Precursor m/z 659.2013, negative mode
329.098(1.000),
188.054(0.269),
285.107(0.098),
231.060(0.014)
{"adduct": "[2M-H]-", "formula": "C17H18N2O3S", "fragments": "285.107 C16H17N2OS-, 188.054 C11H10NS-", "groups": "carboxylic acid; amide; benzene ring; pyrrolidine; thiazole", "smiles": "O=C(O)C1CCN(C(=O)c2csc(CCc3ccccc3)n2)C1", "instrument": "Bruker timsTOF Pro 2", "collision_energy": "stepped 20/40/60 eV", "ccs": "245.1"}
